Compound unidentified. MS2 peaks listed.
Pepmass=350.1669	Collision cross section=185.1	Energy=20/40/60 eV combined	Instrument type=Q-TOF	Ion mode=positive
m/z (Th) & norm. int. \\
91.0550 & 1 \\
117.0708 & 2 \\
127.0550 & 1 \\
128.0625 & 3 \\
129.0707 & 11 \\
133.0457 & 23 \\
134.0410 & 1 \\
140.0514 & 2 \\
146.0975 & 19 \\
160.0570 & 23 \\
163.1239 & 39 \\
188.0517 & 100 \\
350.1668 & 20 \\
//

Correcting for [M+H]+, the parent compound comes out at 350.1669 - 1.0073 = 349.1596 Da.
Elemental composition C21H20FN3O (+1.7 ppm, RDBE 13), picked from 51 formulas within 10 ppm.
Fragment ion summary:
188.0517 C11H7FNO+, loss of C10H14N2
160.0570 C10H7FN+, loss of C11H14N2O
Likely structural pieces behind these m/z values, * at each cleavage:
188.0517 *C(=O)c1c[nH]cc1-c1ccc(F)cc1
160.0570 *c1c[nH]cc1-c1ccc(F)cc1
These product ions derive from NC1CN(C(=O)c2c[nH]cc2-c2ccc(F)cc2)CC1c1ccccc1, molecular formula C21H20FN3O.
